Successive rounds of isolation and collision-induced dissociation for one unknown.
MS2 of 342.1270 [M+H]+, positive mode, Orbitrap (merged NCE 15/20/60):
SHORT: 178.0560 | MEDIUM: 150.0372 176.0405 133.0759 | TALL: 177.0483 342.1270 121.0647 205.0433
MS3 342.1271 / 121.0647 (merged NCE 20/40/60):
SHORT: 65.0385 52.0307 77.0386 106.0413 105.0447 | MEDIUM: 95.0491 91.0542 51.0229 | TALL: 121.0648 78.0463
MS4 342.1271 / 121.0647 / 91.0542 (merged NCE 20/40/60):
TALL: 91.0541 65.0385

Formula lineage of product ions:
C18H20N3O2S+, minus C10H11N3OS gives C8H9O+, minus CH2O gives C7H7+
Elemental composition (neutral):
C18H19N3O2S
Inferred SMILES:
COc1ccc(CNC(=O)c2sc3nc(C)cc(C)c3c2N)cc1
